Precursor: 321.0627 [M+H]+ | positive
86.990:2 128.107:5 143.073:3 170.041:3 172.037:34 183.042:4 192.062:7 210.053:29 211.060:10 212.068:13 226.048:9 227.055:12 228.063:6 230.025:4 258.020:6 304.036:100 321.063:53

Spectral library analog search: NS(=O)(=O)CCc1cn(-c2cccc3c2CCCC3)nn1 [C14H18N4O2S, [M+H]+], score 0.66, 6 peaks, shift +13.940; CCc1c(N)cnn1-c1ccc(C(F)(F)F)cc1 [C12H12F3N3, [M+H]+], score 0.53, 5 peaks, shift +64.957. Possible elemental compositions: C11H11F3N4O2S (-0.2 ppm), C11H17ClF3O3P (-0.5 ppm), C9H13F4N2O4P (+1.6 ppm), C15H13ClN2O4 (-3.0 ppm); 41 CHNOPSFCl formulas within 5 ppm. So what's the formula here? C11H11F3N4O2S. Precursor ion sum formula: C11H12F3N4O2S+. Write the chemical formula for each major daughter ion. 304.036 C11H9F3N3O2S+. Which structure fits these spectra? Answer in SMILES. NS(=O)(=O)CCc1cn(-c2ccccc2C(F)(F)F)nn1. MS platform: Orbitrap ID-X. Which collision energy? NCE 20%.
